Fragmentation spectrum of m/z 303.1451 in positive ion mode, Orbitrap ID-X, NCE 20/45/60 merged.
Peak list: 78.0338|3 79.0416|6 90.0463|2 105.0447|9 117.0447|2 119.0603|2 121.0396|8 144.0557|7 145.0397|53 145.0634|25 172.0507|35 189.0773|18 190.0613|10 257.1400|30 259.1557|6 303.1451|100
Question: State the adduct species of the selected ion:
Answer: [M+H]+
Question: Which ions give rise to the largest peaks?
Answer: 257.1400 C14H17N4O+, 172.0507 C9H6N3O+, 145.0634 C8H7N3+
Question: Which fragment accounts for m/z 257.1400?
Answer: C14H17N4O+
Question: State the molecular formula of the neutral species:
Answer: C15H18N4O3
Question: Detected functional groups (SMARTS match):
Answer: carboxylic acid; amide; pyridine; pyrazole
Question: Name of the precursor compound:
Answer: (2S,3S)-3-methyl-2-{[1-(pyridin-3-yl)-1H-pyrazol-4-yl]formamido}pentanoic acid
Question: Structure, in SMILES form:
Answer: CCC(C)C(NC(=O)c1cnn(-c2cccnc2)c1)C(=O)O
